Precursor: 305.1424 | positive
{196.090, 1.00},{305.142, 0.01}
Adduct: [M+H]+
Candidate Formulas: C15H20N4OS (-2.2 ppm), C14H24O5S (+2.2 ppm), C8H17FN10S (+2.9 ppm), C16H21N2O2P (+3.5 ppm); 17 CHNOPSFCl formulas within 5 ppm
Formula: C15H20N4OS
Smiles: Cc1cc(OCC2CCN(c3nnc(C)s3)CC2)ccn1
Instrument: Orbitrap ID-X
Collision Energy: 15% (normalized)
